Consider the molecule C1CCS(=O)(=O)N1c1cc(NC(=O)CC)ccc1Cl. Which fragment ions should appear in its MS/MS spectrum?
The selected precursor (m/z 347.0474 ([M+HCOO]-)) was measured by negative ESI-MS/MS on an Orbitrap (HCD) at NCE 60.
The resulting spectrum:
(44.9977,20)  (63.9618,3)  (153.0216,35)  (209.0477,100)
